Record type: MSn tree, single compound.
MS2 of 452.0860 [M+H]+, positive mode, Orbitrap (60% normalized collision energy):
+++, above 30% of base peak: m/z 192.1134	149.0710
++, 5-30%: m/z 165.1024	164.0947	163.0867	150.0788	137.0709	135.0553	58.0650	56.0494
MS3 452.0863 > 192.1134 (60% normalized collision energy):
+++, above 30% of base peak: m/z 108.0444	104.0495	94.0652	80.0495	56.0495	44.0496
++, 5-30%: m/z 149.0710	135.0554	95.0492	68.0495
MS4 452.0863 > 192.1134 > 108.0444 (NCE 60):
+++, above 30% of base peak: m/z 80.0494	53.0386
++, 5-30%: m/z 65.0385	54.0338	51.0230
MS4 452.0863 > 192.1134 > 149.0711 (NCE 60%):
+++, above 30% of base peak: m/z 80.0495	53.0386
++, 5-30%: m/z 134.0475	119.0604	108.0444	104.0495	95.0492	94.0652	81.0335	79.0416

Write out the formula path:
C20H23ClN3O3S2+ -(C10H9ClO2S2)-> C10H14N3O+ -(C2H5N)-> C8H9N2O+
Which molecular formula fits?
C20H22ClN3O3S2
Identify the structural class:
Piperazines
Structure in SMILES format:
COc1ccc(NS(=O)(=O)c2sc3ccc(Cl)cc3c2C)cc1N1CCNCC1
